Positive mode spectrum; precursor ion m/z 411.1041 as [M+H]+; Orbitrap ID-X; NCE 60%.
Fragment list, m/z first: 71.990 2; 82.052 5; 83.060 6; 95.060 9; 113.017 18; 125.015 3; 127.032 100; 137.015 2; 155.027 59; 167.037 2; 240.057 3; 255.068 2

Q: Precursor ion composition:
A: C21H20ClN4OS+
Q: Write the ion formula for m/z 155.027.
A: C6H7N2OS+
Q: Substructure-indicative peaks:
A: 125.015 = chlorobenzyl
Q: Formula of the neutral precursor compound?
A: C21H19ClN4OS
Q: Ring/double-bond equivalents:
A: 14
Q: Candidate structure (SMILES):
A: Cn1ccnc1SCC(=O)N1N=C(c2ccccc2)CC1c1ccc(Cl)cc1
